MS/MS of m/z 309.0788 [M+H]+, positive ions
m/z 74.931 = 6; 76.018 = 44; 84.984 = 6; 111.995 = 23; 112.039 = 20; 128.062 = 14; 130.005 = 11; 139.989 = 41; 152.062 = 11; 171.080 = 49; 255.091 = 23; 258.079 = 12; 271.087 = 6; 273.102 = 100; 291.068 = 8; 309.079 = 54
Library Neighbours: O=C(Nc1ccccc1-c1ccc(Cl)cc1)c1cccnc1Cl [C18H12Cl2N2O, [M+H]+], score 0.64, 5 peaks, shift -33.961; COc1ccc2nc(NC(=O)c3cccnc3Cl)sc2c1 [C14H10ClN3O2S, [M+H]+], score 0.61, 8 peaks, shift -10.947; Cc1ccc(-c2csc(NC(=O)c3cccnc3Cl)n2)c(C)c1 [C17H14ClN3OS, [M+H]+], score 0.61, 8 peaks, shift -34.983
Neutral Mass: 308.0716
Candidate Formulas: C18H13ClN2O (-0.4 ppm), C13H10F2N4O3 (-1.9 ppm), C8H13FN6O4S (+4.0 ppm), C12H17FO6S (-4.8 ppm); 34 CHNOPSFCl formulas within 5 ppm
Formula: C18H13ClN2O
Fragments: 273.102 C18H13N2O+; 139.989 C6H3ClNO+; 76.018 C5H2N+
Rdbe: 13
Smiles: O=C(Nc1ccc2c3c(cccc13)CC2)c1cccnc1Cl
Instrument: Orbitrap ID-X, MSn scans merged into one pseudo-MS2
Collision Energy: NCE 20/30/40/60 merged
